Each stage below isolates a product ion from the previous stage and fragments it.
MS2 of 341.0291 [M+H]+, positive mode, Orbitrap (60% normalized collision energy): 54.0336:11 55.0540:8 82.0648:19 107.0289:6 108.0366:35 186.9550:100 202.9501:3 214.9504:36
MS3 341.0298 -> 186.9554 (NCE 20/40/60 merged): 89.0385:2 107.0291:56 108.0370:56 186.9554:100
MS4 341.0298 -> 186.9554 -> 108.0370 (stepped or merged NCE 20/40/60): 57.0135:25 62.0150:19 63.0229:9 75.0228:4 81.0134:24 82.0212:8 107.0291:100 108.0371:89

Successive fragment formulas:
C14H15BrFN2O2+ -(C7H10N2O2)-> C7H5BrF+ -(Br)-> C7H5F+
formula	C14H14BrFN2O2
smiles	C(=O)(NCc1coc(CC)n1)c1cc(F)cc(Br)c1C
